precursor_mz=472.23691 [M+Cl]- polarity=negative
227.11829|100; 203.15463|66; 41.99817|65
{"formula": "C26H35N3O3", "diagnostic_ions": "41.99817 = cyanate", "smiles": "Cc1ccc(NC(=O)Nc2cc(C3CC3C(=O)O)ccc2N(CC(C)C)CC(C)C)cc1", "name": "IDO-IN-4", "instrument": "Orbitrap ID-X", "collision_energy": "60% (normalized)"}
